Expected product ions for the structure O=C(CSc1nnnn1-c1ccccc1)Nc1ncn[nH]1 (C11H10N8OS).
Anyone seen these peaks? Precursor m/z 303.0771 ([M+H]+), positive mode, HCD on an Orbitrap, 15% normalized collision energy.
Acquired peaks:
129.0229	42	C3H5N4S+
157.0179	100	C4H5N4OS+
225.0104	8
303.0776	4	C11H11N8OS+
